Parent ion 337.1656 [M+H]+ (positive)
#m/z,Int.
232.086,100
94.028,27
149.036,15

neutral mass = 336.1586
candidate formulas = C19H20N4O2 (-0.9 ppm), C16H29FO2S2 (-2.9 ppm), C17H25N2O3P (-5.8 ppm), C7H17F5N10 (+7.6 ppm), C14H26FN2O4P (-9.2 ppm); 42 CHNOPSFCl formulas within 10 ppm
formula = C19H20N4O2
smiles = Cc1ccc(CN2CCOCC2)cc1NC(=O)c1ccc(C#N)cn1
instrument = Bruker timsTOF Pro 2
collision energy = 40 eV
ccs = 189.0
